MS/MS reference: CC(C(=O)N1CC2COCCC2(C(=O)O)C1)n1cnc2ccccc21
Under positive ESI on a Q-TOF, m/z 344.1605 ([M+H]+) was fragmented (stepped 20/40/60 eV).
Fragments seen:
82.0657 <5> C5H8N+ | 95.0497 <3> C6H7O+ | 110.0970 <3> C7H12N+ | 119.0609 <7> C7H7N2+ | 123.0445 <2> C7H7O2+ | 124.0762 <3> C7H10NO+ | 126.0555 <3> C6H8NO2+ | 126.0920 <13> C7H12NO+ | 141.0556 <4> C7H9O3+ | 145.0762 <2> C9H9N2+ | 152.1075 <3> C9H14NO+ | 154.0866 <3> C8H12NO2+ | 170.0819 <4> C8H12NO3+ | 172.0973 <6> C8H14NO3+ | 180.1020 <3> C10H14NO2+ | 198.1129 <30> C10H16NO3+ | 226.1081 <2> C11H16NO4+ | 344.1615 <100> C18H22N3O4+
CCS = 183.9
